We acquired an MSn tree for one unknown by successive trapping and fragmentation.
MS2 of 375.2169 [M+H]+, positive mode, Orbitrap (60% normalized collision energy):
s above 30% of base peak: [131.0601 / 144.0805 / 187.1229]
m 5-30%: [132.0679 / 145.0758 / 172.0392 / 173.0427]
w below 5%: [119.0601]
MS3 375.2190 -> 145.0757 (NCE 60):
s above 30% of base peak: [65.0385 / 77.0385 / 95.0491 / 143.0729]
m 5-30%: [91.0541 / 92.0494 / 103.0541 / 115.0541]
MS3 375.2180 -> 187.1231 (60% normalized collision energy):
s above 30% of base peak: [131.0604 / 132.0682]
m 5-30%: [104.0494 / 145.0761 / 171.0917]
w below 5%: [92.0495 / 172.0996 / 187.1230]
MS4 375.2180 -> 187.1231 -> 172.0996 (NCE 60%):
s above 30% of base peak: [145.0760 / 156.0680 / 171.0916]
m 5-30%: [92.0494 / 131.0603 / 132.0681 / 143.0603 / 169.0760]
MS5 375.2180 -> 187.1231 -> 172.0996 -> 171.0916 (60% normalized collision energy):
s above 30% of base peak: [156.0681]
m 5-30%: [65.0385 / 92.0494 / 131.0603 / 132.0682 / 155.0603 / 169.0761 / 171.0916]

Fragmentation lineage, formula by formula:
C23H27N4O+ -(C14H18N2O)-> C9H9N2+
C23H27N4O+ -(C11H12N2O)-> C12H15N2+ -(CH3)-> C11H12N2+ -(H)-> C11H11N2+
Q: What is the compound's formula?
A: C23H26N4O
Q: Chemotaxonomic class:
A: Indoles and derivatives
Q: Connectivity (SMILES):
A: CC(C)CC(NC(=O)Cc1cn(C)c2ccccc12)c1nc2ccccc2[nH]1
